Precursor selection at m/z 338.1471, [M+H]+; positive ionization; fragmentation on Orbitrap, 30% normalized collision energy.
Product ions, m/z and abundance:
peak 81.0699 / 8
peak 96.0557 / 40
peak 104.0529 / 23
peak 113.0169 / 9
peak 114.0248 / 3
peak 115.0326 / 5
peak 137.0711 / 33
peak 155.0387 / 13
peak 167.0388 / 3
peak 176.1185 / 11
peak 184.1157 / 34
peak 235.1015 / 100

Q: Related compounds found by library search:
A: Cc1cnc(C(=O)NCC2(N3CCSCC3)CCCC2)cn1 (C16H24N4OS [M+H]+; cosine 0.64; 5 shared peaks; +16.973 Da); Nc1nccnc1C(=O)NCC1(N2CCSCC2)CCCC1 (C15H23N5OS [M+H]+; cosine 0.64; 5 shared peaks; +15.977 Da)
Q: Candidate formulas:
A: C15H23N5S2 (+1.0 ppm), C13H25FN3O2PS (+2.7 ppm), C14H19N5O5 (+3.6 ppm), C14H28ClN3S2 (-4.4 ppm); 22 CHNOPSFCl formulas within 5 ppm
Q: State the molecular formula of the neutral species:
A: C15H23N5S2
Q: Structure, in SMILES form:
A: Cc1cn2nc(NCC3(N4CCSCC4)CCCC3)sc2n1
